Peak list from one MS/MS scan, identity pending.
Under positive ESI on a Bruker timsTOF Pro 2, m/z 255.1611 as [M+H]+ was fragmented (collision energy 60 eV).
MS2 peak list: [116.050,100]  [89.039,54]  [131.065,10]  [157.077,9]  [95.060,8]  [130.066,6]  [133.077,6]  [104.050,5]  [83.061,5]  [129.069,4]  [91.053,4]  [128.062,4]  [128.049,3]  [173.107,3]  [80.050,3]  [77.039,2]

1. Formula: C15H18N4
2. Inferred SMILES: Cc1cnn(CC(C)NCc2ccccc2C#N)c1
3. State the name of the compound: 2-({[1-(4-methyl-1H-pyrazol-1-yl)propan-2-yl]amino}methyl)benzonitrile
